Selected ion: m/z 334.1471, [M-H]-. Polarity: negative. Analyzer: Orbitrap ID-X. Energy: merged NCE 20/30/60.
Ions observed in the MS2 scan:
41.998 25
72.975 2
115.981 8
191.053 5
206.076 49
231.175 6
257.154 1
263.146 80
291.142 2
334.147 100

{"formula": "C18H25NO3S", "smiles": "CC(C)(C)c1cc(CC2SC(=O)NC2=O)cc(C(C)(C)C)c1O"}
